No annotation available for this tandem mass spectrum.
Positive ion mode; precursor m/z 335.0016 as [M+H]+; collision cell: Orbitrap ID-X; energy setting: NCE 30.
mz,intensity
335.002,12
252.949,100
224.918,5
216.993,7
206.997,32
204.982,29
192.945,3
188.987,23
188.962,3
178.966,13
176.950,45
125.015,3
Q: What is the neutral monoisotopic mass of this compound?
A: 333.9946
Q: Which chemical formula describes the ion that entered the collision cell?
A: C12H13Cl2N2O3S+
Q: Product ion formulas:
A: 252.949 C8H7Cl2O3S+; 224.918 C6H3Cl2O3S+; 188.987 C8H7Cl2O+
Q: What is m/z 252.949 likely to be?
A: C8H7Cl2O3S+
Q: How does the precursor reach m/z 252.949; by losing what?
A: C4H6N2
Q: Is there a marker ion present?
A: 125.015 = chlorobenzyl
Q: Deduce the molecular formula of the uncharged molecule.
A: C12H12Cl2N2O3S
Q: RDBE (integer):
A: 7
Q: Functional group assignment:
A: benzene ring; imidazole; aryl chloride
Q: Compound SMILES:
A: O=S(=O)(c1cc(Cl)c(OCC)cc1Cl)n1ccnc1C
